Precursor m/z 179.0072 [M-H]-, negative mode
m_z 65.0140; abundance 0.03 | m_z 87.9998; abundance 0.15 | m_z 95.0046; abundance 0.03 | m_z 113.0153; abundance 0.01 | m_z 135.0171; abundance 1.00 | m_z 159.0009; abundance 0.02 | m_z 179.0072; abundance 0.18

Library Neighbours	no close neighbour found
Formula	C5H3F3N2O2
Rdbe	4
Smiles	O=C(O)c1nc[nH]c1C(F)(F)F
Instrument	Orbitrap ID-X
Collision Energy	stepped or merged NCE 15/20/60
